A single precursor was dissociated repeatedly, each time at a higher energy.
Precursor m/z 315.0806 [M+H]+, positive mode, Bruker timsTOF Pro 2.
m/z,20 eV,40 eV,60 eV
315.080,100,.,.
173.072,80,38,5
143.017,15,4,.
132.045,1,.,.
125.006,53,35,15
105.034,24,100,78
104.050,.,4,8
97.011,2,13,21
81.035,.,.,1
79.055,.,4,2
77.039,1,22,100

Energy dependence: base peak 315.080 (C16H15N2O3S+) at low CE -> 77.039 (C6H5+) at high CE.
{"formula": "C16H14N2O3S", "smiles": "CC(c1noc(-c2ccccc2)n1)S(=O)(=O)c1ccccc1", "name": "3-[1-(benzenesulfonyl)ethyl]-5-phenyl-1,2,4-oxadiazole"}
